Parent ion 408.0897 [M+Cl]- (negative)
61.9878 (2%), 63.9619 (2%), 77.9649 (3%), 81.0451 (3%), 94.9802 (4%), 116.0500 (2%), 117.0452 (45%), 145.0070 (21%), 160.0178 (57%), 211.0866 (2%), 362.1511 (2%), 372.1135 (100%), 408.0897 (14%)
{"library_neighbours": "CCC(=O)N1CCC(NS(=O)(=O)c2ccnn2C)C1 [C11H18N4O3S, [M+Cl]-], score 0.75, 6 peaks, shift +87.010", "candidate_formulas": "C13H24FNO8S (-1.0 ppm), C17H19N5O3S (-1.5 ppm), C18H20N3O4P (+3.1 ppm), C13H22ClF2N3O5 (-3.5 ppm); 53 CHNOPSFCl formulas within 5 ppm", "formula": "C17H19N5O3S", "smiles": "Cn1cnc(S(=O)(=O)N2CCC(C(=O)Nc3cccc(C#N)c3)CC2)c1", "instrument": "Orbitrap ID-X", "collision_energy": "stepped or merged NCE 15/20/60"}
